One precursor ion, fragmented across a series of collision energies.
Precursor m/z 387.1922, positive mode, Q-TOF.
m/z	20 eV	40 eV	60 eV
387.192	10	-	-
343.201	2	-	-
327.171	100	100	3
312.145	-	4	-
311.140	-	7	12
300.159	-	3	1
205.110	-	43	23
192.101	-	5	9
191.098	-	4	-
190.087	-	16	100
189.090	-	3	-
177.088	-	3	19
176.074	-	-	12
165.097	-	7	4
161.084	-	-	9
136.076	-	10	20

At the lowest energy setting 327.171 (C19H23N2O3+) is the base peak; at the highest, 190.087 (C11H12NO2+) is.
Which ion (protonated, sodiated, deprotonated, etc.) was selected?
[M+H]+
Write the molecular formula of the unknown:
C21H26N2O5
Molecular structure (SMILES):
COc1cc2c(cc1OC)C(CC(=O)O)N(Cc1noc3c1CCCC3)CC2
